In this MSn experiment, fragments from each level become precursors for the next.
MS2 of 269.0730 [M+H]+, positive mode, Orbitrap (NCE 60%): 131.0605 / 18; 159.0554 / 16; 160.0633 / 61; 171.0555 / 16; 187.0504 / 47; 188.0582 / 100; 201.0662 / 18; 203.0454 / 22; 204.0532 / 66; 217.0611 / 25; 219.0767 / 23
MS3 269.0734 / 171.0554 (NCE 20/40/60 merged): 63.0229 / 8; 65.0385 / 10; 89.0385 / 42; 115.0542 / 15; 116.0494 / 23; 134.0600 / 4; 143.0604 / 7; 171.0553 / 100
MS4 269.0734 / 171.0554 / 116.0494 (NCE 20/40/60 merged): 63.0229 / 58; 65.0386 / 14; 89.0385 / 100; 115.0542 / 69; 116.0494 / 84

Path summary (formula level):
C12H11F2N2O3+, minus C2H4F2O2 gives C10H7N2O+, minus C2HNO gives C8H6N+
1. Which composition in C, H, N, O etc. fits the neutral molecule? C12H10F2N2O3
2. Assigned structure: COc1cc(-c2ccc(=O)[nH]n2)ccc1OC(F)F
3. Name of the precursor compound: zardaverine
